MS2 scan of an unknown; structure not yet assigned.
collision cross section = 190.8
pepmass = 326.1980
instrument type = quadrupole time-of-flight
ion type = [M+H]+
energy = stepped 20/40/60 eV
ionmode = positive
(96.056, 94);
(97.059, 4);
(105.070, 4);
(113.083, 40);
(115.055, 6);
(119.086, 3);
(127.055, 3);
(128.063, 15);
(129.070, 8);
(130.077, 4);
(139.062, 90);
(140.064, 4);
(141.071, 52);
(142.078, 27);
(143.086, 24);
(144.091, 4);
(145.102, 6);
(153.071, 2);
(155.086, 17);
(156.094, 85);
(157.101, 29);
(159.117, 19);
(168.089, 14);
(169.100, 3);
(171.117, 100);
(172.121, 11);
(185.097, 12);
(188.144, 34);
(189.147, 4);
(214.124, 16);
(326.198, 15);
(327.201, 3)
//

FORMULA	C18H23N5O
NAME	4-(3,5-dimethylphenyl)-N-[(1-methyl-1H-1,2,4-triazol-3-yl)methyl]-1,2,3,6-tetrahydropyridine-1-carboxamide
SMILES	Cc1cc(C)cc(C2=CCN(C(=O)NCc3ncn(C)n3)CC2)c1
